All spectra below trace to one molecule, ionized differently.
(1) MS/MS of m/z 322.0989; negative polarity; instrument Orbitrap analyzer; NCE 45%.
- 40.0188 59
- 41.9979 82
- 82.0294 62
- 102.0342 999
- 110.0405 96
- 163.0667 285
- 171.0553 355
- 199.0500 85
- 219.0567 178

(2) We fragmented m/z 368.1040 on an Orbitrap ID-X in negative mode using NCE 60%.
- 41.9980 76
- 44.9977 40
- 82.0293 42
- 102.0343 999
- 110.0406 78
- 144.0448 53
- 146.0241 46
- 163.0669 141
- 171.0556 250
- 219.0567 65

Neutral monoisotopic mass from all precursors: 323.1062 from 322.0989 as [M-H]-; 323.1058 from 368.1040 as [M+HCOO]-.
1. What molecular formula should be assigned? C18H14FN3O2
2. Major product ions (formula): from the [M+HCOO]- precursor, 171.0556 C10H7N2O-, 163.0669 C9H8FN2-, 110.0406 C6H5FN-, 102.0343 C7H4N-, 41.9980 CNO-
3. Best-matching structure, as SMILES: N#Cc1ccc(C(=O)NC2CCN(c3ccc(F)cc3)C2=O)cc1
